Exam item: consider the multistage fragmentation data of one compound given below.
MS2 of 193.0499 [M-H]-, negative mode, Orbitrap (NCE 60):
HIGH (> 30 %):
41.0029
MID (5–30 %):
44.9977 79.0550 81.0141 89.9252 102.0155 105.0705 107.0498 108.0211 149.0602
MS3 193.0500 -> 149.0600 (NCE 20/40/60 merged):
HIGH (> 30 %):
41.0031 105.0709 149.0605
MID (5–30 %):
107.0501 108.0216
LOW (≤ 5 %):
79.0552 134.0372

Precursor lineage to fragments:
C10H9O4- -(CO2)-> C9H9O2-
{"formula": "C10H10O4", "smiles": "c12ccc(O)cc1OCC(C(=O)O)C2"}
